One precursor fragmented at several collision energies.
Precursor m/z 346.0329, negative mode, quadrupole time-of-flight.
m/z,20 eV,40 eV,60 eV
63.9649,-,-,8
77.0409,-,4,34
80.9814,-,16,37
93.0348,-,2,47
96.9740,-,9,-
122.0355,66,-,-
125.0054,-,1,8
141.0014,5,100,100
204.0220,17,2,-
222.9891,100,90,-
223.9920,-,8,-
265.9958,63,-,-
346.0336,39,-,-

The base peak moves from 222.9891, C10H7O2S2-, at the lowest energy to 141.0014, C6H5O2S-, at the highest.
Adduct	[M-H]-
Formula	C15H13N3O3S2
Smiles	O=C(NCc1ncc[nH]1)c1ccc(S(=O)(=O)c2ccccc2)s1
